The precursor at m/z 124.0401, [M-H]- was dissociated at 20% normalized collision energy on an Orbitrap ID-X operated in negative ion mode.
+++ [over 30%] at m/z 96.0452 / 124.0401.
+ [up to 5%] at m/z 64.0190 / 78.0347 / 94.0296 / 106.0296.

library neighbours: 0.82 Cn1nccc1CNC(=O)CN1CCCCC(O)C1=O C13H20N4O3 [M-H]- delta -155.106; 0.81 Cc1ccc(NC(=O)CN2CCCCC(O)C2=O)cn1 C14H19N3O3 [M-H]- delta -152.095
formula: C6H7NO2
fragments: 106.0296 C6H4NO-; 96.0452 C5H6NO-
neutral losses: H2O (water) to 106.0296; CO (carbon monoxide) to 96.0452
class: Pyridines and derivatives / Hydroxypyridines
smiles: OCc1ccc(O)cn1
name: 6-(hydroxymethyl)pyridin-3-ol
